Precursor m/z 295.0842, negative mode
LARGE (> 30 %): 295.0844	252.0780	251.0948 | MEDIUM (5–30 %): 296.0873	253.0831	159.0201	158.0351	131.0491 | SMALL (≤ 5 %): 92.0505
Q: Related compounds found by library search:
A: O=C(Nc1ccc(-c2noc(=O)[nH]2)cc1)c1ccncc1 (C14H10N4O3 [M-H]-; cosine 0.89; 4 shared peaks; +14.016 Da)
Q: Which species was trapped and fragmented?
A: [M-H]-
Q: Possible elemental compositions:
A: C15H12N4O3 (+1.8 ppm), C11H16F3N2O2P (+4.5 ppm), C10H21ClN4S2 (+6.3 ppm), C11H18ClFN2O4 (-8.2 ppm); 40 CHNOPSFCl formulas within 10 ppm
Q: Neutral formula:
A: C15H12N4O3
Q: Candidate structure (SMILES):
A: Cc1ccc(C(=O)Nc2ccc(-c3noc(=O)[nH]3)cc2)cn1
Q: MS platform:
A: Bruker timsTOF Pro 2
Q: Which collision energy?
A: 20 eV
Q: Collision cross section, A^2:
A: 177.5
